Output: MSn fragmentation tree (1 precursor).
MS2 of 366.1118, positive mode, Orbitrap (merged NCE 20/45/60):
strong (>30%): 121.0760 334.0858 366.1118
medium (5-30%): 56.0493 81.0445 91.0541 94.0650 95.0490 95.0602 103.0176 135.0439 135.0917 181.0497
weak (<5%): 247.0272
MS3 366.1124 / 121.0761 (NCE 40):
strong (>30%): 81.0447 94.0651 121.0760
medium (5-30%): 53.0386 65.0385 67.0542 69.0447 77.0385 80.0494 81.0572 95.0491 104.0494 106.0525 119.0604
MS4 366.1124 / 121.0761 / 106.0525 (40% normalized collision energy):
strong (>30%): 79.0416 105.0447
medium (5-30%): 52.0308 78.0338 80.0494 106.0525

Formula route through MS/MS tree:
C16H20N3O5S+, minus C9H11NO5S gives C7H9N2+, minus CH3 gives C6H6N2+
Adduct	[M+H]+
Formula	C16H19N3O5S
Smiles	COC(=O)c1ccc(OC)c(S(=O)(=O)NC2CCn3nccc3C2)c1
